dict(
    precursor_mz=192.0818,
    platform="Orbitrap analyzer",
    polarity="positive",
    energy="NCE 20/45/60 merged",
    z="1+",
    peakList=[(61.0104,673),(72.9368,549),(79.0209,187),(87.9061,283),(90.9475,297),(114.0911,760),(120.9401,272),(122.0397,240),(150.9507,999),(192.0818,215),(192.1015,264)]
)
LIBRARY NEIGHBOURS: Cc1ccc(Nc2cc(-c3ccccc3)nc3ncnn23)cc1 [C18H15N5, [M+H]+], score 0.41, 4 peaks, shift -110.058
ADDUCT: [M+H-H2O]+
NEUTRAL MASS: 209.0852
FORMULA: C11H12FNO2
SMILES: OC(=O)C1CCN(c2ccccc2F)C1
